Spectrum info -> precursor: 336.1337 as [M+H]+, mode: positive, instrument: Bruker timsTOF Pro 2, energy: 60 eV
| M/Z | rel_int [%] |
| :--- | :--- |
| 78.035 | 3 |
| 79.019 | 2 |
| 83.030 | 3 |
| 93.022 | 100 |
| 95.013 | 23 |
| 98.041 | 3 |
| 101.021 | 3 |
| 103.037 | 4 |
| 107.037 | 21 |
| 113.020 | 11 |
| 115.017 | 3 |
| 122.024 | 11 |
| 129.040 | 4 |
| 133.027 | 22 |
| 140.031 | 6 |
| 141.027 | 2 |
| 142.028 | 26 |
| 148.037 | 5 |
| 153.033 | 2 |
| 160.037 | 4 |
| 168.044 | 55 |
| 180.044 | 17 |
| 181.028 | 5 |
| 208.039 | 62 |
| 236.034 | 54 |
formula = C14H17F4N3O2
smiles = CN1CCN(C(=O)c2ccc(OCC(F)(F)C(F)F)nc2)CC1
